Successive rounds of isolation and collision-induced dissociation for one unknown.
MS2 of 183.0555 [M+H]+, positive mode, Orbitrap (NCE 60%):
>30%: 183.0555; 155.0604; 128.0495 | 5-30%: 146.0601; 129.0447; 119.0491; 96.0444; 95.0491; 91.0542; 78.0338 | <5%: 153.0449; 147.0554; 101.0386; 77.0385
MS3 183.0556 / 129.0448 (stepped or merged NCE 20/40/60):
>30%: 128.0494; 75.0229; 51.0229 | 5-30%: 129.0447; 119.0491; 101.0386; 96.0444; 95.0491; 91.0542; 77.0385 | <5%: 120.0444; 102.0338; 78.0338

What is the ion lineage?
C11H7N2O+, minus C3H2O gives C8H5N2+
formula	C11H6N2O
class	Organic oxygen compounds > Organooxygen compounds > Carbonyl compounds
name	1,8-Diazafluoren-9-one
smiles	n1cccc2c1C(=O)c1ncccc1-2
